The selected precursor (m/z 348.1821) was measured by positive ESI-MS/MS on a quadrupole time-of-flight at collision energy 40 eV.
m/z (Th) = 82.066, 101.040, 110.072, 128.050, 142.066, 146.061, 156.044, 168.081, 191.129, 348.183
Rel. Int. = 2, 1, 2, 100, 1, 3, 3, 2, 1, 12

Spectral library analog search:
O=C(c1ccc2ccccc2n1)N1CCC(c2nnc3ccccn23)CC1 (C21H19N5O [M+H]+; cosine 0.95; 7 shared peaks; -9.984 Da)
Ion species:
[M+H]+
Formula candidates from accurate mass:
C20H21N5O (+0.6 ppm), C12H25N7O3S (+2.5 ppm), C10H27F2N7S2 (+3.1 ppm), C10H27FN5O5P (+4.1 ppm), C17H31ClNO2P (-9.4 ppm); 41 CHNOPSFCl formulas within 10 ppm
Assigned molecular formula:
C20H21N5O
Elemental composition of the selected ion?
C20H22N5O+
Which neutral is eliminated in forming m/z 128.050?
C11H16N4O
Compute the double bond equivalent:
13
Which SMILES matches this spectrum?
O=C(c1ccc2ccccc2n1)N1CCC(c2nncn2C2CC2)CC1
